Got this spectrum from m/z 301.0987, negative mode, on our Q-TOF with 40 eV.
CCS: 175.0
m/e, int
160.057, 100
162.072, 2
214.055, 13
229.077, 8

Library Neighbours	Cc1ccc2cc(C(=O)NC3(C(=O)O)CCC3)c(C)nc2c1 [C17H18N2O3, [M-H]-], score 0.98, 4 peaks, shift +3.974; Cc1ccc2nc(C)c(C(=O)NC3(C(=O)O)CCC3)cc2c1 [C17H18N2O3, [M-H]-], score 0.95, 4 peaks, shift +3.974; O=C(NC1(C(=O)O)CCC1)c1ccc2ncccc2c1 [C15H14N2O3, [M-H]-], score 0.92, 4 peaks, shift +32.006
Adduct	[M-H]-
Formula	C16H15FN2O3
Groups	carboxylic acid; amide; benzene ring; pyridine; aryl fluoride
Smiles	Cc1nc2cc(F)ccc2cc1C(=O)NC1(C(=O)O)CCC1
